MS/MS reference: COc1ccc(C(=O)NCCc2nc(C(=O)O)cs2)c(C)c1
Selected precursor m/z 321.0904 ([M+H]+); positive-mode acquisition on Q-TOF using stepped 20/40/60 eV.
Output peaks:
S >30% at m/z 149.061 [C9H9O2+].
M 5-30% at m/z 91.055 [C7H7+]	121.065 [C8H9O+].
W <5% at m/z 77.040 [C6H5+]	138.001 [C6H4NOS+].
Ion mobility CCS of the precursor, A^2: 172.8
